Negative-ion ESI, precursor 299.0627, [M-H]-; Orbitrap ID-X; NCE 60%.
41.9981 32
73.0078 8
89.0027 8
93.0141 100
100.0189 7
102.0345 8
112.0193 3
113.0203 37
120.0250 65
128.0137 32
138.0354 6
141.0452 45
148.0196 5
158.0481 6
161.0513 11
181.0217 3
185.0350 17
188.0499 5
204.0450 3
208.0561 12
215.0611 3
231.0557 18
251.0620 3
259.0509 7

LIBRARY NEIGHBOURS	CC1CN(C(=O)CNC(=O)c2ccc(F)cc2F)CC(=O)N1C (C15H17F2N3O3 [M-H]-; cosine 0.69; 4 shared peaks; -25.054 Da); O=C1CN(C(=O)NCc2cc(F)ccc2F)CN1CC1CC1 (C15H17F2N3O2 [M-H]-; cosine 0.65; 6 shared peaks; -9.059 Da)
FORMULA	C16H10F2N2O2
SMILES	O=C(Nc1nc(-c2ccccc2)co1)c1ccc(F)cc1F
